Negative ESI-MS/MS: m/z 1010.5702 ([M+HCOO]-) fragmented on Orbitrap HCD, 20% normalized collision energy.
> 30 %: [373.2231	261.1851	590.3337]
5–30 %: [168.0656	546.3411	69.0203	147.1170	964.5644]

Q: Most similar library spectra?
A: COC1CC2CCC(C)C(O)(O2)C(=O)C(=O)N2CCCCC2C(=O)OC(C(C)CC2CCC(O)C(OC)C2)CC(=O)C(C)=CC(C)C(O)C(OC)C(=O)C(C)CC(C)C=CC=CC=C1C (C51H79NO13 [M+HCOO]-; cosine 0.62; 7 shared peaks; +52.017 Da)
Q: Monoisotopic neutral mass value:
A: 965.5725
Q: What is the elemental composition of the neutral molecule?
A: C52H79N5O12
Q: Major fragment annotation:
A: 964.5644 C52H78N5O12-, 69.0203 CHN4-
Q: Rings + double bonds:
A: 16
Q: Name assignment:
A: 42-(2-Tetrazolyl)rapamycin
Q: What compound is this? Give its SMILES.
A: COC1CC2CCC(C)C(O)(O2)C(=O)C(=O)N2CCCCC2C(=O)OC(C(C)CC2CCC(n3ncnn3)C(OC)C2)CC(=O)C(C)C=C(C)C(O)C(OC)C(=O)C(C)CC(C)C=CC=CC=C1C
